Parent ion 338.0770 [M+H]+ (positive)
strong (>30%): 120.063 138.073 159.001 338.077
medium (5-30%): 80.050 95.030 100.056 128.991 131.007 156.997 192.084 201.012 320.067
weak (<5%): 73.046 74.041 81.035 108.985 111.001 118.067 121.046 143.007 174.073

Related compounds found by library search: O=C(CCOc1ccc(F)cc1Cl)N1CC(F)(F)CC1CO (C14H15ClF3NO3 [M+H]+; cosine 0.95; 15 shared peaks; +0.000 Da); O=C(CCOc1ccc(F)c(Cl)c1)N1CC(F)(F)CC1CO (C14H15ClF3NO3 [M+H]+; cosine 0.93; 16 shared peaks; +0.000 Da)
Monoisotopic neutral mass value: 337.0693
Neutral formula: C14H15ClF3NO3
Which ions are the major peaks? 192.084 C8H12F2NO2+; 138.073 C5H10F2NO+; 128.991 C6H3ClF+; 120.063 C5H8F2N+; 100.056 C5H7FN+
Please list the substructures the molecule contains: amide; alcohol; benzene ring; pyrrolidine; aryl fluoride; aryl chloride
SMILES: C1(F)(F)CC(CO)N(C(=O)CCOc2ccc(Cl)c(F)c2)C1
Instrument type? Bruker timsTOF Pro 2
Collision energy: 20/40/60 eV combined
CCS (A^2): 169.2
